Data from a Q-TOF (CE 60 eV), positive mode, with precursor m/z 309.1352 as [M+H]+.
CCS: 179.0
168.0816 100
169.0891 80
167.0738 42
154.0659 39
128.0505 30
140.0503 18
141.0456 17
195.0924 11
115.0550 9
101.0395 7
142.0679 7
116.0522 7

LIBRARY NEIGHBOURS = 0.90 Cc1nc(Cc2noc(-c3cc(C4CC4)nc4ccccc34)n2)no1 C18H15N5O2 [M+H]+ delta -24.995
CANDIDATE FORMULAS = C17H16N4O2 (+1.9 ppm), C13H24O6S (-4.7 ppm), C16H20O6 (+6.3 ppm); 37 CHNOPSFCl formulas within 10 ppm
FORMULA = C17H16N4O2
GROUPS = amide, benzene ring, pyridine
SMILES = c1cccc2nc(C3CC3)cc(-c3nc(CC(=O)NC)no3)c12
